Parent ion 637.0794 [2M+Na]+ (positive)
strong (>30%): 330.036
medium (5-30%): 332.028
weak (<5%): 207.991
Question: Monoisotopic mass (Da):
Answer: 307.0449
Question: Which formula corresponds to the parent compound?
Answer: C13H13N3O2S2
Question: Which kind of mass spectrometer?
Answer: Bruker timsTOF Pro 2
Question: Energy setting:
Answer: 60 eV
Question: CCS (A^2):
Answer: 225.4
